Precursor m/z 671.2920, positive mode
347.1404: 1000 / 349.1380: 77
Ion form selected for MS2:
[2M+Na]+
Suggest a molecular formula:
C16H24N2O3S
Which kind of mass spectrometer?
Bruker timsTOF Pro 2
Which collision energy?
60 eV
Collision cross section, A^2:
260.7
